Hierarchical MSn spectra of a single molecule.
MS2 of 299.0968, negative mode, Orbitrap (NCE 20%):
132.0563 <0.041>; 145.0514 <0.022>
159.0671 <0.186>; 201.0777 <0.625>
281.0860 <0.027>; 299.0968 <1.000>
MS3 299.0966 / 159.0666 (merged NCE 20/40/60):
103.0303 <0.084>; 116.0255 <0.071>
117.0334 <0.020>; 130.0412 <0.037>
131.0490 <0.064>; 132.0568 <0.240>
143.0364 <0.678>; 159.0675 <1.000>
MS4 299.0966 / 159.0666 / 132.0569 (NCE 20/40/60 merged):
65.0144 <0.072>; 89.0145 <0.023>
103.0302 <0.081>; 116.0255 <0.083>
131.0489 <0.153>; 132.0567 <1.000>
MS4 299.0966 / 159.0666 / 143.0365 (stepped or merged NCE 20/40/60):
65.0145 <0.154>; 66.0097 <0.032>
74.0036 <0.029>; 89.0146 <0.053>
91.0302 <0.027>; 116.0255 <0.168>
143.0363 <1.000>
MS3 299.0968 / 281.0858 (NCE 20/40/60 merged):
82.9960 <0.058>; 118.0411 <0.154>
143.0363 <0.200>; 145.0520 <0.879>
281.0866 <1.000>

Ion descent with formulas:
C15H15N4OS-, minus C7H8OS gives C8H7N4-, minus CHN gives C7H6N3-
C15H15N4OS-, minus C7H8OS gives C8H7N4-, minus CH4 gives C7H3N4-
C15H15N4OS-, minus H2O gives C15H13N4S-
PRECURSOR_TYPE: [M-H]-
Neutral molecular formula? C15H16N4OS
Write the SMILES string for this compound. CC(O)(CNc1ncnc2cnccc12)Cc1ccsc1
